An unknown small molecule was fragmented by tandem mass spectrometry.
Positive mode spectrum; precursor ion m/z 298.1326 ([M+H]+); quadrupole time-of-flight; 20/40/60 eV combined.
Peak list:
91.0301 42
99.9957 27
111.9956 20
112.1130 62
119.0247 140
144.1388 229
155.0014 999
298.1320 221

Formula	C14H20ClN3O2
Smiles	COCC1(C)CCN(C(=O)Nc2cncc(Cl)c2)CC1
